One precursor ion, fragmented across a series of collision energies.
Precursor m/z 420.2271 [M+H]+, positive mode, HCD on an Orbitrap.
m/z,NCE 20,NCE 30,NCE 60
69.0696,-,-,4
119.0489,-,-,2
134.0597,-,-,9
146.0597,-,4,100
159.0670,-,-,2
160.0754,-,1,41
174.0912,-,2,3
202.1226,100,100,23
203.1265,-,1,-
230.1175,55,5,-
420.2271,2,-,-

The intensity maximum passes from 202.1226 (C13H16NO+) at low energy to 146.0597 (C9H8NO+) at high energy.
Anyone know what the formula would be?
C25H29N3O3
Canonical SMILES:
COc1ccc2[nH]cc(CCNC(=O)C(CC(C)C)N3Cc4ccccc4C3=O)c2c1
Identity:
EiM08-27871
